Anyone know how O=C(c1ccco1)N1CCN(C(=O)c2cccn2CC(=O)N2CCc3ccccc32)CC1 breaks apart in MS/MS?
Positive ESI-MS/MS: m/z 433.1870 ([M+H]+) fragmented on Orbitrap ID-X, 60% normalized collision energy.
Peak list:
80.0492	46
94.0285	38
95.0125	201
106.0649	21
108.0442	999
132.0807	193
136.0392	63
138.0549	96
160.0756	26
164.0707	200
193.0974	141
225.1029	97
253.0977	84
286.1197	89
